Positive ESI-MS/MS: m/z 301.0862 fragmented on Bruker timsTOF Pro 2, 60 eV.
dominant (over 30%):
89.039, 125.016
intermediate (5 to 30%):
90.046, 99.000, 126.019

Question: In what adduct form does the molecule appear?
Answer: [M+H]+
Question: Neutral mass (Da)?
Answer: 300.0778
Question: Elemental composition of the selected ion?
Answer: C15H14ClN4O+
Question: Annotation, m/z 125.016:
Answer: C7H6Cl+
Question: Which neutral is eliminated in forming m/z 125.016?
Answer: C8H8N4O
Question: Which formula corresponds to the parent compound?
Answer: C15H13ClN4O
Question: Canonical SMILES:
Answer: C=CCn1cnc2c(cnn2Cc2ccc(Cl)cc2)c1=O
